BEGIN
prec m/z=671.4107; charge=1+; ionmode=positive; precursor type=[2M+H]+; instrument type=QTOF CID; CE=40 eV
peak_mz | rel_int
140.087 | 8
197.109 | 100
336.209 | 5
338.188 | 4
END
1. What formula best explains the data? C18H26FN3O2
2. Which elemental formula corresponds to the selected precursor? C36H53F2N6O4+
3. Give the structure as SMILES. CC1CCCCC1NC(=O)NCC(=O)NCCc1ccc(F)cc1
